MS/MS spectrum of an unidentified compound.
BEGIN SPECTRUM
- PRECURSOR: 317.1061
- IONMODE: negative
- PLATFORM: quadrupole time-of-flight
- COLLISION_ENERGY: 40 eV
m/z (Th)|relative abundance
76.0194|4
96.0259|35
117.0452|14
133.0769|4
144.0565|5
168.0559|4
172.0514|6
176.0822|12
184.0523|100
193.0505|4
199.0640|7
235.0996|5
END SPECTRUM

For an [M-H]- ion, the uncharged species has mass 317.1061 + 1.0073 = 318.1134 Da.
Mass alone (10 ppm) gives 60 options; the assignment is C15H15FN4O3, error +1.8 ppm, RDBE 10.
Proposed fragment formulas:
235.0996 C11H12FN4O-, loss of C4H2O2
176.0822 C9H10N3O-, loss of C6H4FNO2
133.0769 C8H9N2-, loss of C7H5FN2O3
117.0452 C7H5N2-, loss of C8H9FN2O3
96.0259 C5H3FN-, loss of C10H11N3O3
76.0194 C5H2N-, loss of C10H12FN3O3
Solution: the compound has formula C15H15FN4O3 and SMILES O=C(O)c1cn[nH]c1C1CCCCN1C(=O)c1ccncc1F.
